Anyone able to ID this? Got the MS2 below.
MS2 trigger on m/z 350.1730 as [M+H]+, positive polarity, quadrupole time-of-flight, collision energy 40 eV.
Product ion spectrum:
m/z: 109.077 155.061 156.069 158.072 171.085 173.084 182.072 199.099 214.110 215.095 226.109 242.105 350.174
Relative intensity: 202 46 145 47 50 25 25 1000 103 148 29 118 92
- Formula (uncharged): C18H19N7O
- Which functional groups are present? pyridine, pyrazole
- Identity: 2-(3,5-dimethyl-1H-pyrazol-1-yl)-5-{5-[(3,5-dimethyl-1H-pyrazol-1-yl)methyl]-1,2,4-oxadiazol-3-yl}pyridine
- Write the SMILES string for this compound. Cc1cc(C)n(Cc2nc(-c3ccc(-n4nc(C)cc4C)nc3)no2)n1
